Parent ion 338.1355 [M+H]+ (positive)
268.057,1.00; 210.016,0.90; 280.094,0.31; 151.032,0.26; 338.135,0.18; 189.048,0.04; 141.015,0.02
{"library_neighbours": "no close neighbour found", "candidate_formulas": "C16H23N3OS2 (-0.1 ppm), C10H22F3N3O4S (-0.3 ppm), C12H20FN3O7 (-0.9 ppm), C11H18F3N7S (-4.2 ppm), C24H16FN (+4.6 ppm); 30 CHNOPSFCl formulas within 5 ppm", "formula": "C16H23N3OS2", "fragments": "280.094 C13H18N3S2+; 268.057 C11H14N3OS2+; 210.016 C8H8N3S2+; 189.048 C10H9N2S+", "name": "2-(isopentylsulfanyl)-6,6-dimethyl-5,8-dihydro-6H-pyrano[4',3':4,5]thieno[2,3-d]pyrimidin-4-amine", "smiles": "CC(C)CCSc1nc(N)c2c3c(sc2n1)COC(C)(C)C3", "instrument": "Orbitrap ID-X", "collision_energy": "NCE 45"}
